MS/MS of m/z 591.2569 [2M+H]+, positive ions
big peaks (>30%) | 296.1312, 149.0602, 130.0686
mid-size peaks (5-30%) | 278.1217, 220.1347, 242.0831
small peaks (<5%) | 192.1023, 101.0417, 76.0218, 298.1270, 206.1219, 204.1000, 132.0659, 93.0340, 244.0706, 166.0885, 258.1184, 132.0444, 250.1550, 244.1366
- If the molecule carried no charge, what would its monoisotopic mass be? 295.1242
- Candidate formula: C15H21NO3S
- Give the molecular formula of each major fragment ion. 296.1312 C15H22NO3S+, 149.0602 C9H9O2+, 130.0686 C6H12NS+
- Functional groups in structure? amide; benzene ring
- Any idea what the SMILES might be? CCOc1cccc(C(=O)N2CCC(C)S(=O)CC2)c1
- Instrument: Bruker timsTOF Pro 2
- Energy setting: 40 eV
- CCS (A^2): 230.9
